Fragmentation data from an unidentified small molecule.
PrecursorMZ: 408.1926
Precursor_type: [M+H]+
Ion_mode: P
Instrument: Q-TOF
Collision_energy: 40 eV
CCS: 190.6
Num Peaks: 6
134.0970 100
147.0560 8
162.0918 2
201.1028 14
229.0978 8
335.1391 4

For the [M+H]+ case the neutral comes to 408.1926 - 1.0073 = 407.1853 Da.
107 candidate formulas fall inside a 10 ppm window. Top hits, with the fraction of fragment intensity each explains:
C16H25N9O2S +0.3 ppm, 100%
C23H25N3O4 +2.0 ppm, 100%
C21H30NO5P -2.1 ppm, 100%
C22H30ClNO4 -2.5 ppm, 100%
C21H22FN7O -4.1 ppm, 100%
Fragment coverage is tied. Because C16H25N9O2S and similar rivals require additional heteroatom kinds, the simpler C23H25N3O4 is chosen (+2.0 ppm; RDBE 13).
The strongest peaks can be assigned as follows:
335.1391 C20H19N2O3+, loss of C3H7NO
229.0978 C13H13N2O2+, loss of C10H13NO2
201.1028 C12H13N2O+, loss of C11H13NO3
147.0560 C8H7N2O+, loss of C15H19NO3
134.0970 C9H12N+, loss of C14H14N2O4
All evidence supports C23H25N3O4 with the connectivity CN(C)C(=O)C(OC(=O)C1CCN(c2nc3ccccc3o2)CC1)c1ccccc1.
